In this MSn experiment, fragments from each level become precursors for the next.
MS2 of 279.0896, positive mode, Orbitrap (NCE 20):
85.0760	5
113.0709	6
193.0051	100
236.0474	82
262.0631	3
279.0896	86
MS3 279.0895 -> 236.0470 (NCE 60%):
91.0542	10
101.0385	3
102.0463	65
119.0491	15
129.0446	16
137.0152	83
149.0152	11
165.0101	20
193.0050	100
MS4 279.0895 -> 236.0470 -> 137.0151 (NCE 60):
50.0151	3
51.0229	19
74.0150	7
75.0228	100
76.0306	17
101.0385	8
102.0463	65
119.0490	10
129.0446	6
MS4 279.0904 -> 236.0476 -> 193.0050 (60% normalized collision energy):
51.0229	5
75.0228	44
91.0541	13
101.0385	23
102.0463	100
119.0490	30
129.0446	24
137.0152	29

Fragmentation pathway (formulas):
C14H16ClN2O2+ -(C2H5N)-> C12H11ClNO2+ -(C4H5NO2)-> C8H6Cl+
C14H16ClN2O2+ -(C2H5N)-> C12H11ClNO2+ -(C2H5N)-> C10H6ClO2+
Determine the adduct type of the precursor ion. [M+H]+. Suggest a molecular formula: C14H15ClN2O2. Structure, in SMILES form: Cc1c(C(=O)N2CCNCC2)oc2c(Cl)cccc12.
